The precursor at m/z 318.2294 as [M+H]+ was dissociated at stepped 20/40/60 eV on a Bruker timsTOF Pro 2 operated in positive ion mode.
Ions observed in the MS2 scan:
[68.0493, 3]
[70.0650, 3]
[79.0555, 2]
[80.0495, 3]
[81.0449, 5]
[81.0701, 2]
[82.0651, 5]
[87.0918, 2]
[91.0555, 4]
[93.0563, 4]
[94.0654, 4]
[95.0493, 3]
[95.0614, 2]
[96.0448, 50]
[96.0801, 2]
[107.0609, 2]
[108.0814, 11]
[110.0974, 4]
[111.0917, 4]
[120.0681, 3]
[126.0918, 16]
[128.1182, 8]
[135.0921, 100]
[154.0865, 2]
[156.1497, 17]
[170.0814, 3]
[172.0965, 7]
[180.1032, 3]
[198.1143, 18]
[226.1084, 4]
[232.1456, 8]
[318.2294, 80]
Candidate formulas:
C17H27N5O (+1.8 ppm), C14H28FN5O2 (-1.8 ppm), C17H35NS2 (+3.3 ppm), C16H32ClN3O (-4.0 ppm), C14H31N5OS (-8.9 ppm); 8 CHNOPSFCl formulas within 10 ppm
What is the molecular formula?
C17H27N5O
What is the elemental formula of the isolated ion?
C17H28N5O+
Give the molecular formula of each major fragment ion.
156.1497 C8H18N3+, 135.0921 C8H11N2+, 96.0448 C5H6NO+
Proposed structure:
c12n[nH]cc1C(C(=O)N1CCC(N3CCNCC3)C1)C(C)CC2
